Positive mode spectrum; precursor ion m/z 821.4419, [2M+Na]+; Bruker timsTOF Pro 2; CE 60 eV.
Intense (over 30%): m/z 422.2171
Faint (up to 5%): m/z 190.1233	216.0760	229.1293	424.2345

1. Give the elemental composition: C21H29N5O3
2. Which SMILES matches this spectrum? C1COCCN1Cc1ccccc1CNC(=O)Cn1nc2n(c1=O)CCCCC2
